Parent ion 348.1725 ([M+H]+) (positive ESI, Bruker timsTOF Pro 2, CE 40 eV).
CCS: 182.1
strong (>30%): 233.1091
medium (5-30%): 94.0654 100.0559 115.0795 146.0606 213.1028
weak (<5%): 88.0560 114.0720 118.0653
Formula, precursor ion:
C18H23FN3O3+
Major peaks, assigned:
233.1091 C13H14FN2O+; 213.1028 C13H13N2O+; 146.0606 C9H8NO+; 118.0653 C8H8N+; 115.0795 C6H10FN+; 100.0559 C5H7FN+; 94.0654 C6H8N+
How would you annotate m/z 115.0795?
C6H10FN+
From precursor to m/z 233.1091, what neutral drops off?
C5H9NO2
Which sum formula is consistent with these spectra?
C18H22FN3O3
Translate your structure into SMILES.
c1cc(C#N)cc(OCCN2CC(F)CC2C(=O)N2CCOCC2)c1
